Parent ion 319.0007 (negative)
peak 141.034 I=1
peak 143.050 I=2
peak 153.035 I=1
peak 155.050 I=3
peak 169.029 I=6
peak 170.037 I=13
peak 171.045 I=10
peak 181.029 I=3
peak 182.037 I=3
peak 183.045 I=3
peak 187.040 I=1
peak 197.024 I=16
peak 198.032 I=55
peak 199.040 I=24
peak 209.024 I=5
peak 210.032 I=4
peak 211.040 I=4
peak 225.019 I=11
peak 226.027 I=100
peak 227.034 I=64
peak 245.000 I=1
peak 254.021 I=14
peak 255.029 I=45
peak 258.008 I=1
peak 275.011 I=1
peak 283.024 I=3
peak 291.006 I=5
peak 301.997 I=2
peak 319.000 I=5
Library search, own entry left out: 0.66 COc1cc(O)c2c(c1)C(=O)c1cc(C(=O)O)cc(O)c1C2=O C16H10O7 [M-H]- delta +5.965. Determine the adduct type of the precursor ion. [M-H]-. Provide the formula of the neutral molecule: C15H9ClO6. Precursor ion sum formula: C15H8ClO6-. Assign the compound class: Benzenoids > Anthracenes > Anthraquinones. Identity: 2-Chloro-1,3,8-trihydroxy-6-(hydroxymethyl)anthraquinone. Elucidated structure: Clc1c(O)cc2c(c1O)C(=O)c1c(O)cc(CO)cc1C2=O. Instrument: Orbitrap ID-X. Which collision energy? 60% (normalized).
